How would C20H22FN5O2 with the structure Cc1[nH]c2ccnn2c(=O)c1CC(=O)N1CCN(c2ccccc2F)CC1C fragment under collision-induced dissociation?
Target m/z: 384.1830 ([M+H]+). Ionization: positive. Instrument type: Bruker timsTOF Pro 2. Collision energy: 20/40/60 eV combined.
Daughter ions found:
+++ (> 30 %): m/z 162.067, 195.130 [C11H16FN2+], 190.062 [C9H8N3O2+]
++ (5–30 %): m/z 384.183 [C20H23FN5O2+], 134.061, 152.088 [C9H11FN+]
+ (≤ 5 %): m/z 106.066 [C7H8N+], 138.072 [C8H9FN+], 77.039 [C6H5+], 79.055 [C6H7+]
